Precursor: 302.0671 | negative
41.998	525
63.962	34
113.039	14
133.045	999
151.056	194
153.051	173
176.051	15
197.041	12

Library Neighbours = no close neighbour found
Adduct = [M-H]-
Formula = C13H15F2NO3S
Diagnostic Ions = 41.998 = cyanate
Groups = amide, sulfonamide, benzene ring, aryl fluoride
Smiles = N(C(=O)c1cc(C2CC2)c(F)cc1F)S(=O)(=O)CCC
Name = 5-Cyclopropyl-2,4-difluoro-N-(propylsulfonyl)benzamide
Instrument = Orbitrap ID-X
Collision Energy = NCE 60
